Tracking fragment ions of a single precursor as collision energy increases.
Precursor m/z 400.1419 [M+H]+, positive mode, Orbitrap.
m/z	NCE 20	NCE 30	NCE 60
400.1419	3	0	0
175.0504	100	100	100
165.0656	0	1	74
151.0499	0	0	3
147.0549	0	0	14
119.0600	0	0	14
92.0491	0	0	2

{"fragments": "175.0504 C9H7N2O2+, 147.0549 C8H7N2O+, 119.0600 C7H7N2+", "formula": "C21H22ClN3O3", "smiles": "Cn1c(=O)[nH]c2ccc(C(=O)NCC3(c4ccccc4Cl)CCOCC3)cc21"}
